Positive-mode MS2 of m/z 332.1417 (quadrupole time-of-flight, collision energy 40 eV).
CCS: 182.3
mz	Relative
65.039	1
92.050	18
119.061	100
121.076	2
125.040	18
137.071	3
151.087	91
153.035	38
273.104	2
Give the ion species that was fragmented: [M+H]+. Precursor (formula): C17H19FN3O3+. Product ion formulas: 153.035 C8H6FO2+; 151.087 C8H11N2O+; 137.071 C7H9N2O+; 125.040 C7H6FO+; 119.061 C7H7N2+. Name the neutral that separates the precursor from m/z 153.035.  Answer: C9H13N3O. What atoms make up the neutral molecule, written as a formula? C17H18FN3O3. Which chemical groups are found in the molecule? carboxylic acid, methoxy, tertiary amine, benzene ring, pyrimidine, aryl fluoride. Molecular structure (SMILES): COCc1ncc2c(n1)CCN(Cc1ccc(C(=O)O)cc1F)C2.
